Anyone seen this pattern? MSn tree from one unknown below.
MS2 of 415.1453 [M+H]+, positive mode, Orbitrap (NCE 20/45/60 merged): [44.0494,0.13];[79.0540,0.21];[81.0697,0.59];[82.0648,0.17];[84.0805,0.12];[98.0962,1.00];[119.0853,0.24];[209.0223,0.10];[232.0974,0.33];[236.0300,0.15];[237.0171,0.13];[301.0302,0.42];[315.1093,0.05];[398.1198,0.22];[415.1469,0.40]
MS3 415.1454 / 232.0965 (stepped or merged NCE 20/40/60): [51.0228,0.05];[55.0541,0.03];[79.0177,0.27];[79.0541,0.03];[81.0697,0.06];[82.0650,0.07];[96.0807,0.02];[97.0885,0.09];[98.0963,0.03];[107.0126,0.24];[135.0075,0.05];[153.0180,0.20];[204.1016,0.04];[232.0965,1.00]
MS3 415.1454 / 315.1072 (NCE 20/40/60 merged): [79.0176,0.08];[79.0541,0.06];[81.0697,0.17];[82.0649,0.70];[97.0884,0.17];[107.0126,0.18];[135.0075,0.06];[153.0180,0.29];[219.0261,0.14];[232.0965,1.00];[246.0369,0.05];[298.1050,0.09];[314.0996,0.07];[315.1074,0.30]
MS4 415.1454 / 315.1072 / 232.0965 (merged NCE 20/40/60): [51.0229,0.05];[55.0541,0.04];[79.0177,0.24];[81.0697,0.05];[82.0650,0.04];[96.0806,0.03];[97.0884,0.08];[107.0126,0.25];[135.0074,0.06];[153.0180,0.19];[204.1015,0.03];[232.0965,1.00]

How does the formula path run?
C17H21F6N2O3+, minus C4H7F6N gives C13H14NO3+
C17H21F6N2O3+, minus C2H5F3N gives C15H16F3NO3+, minus C2H2F3 gives C13H14NO3+
Q: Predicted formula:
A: C17H20F6N2O3
Q: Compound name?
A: flecainide
Q: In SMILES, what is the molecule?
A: O=C(NCC1CCCCN1)c1cc(OCC(F)(F)F)ccc1OCC(F)(F)F
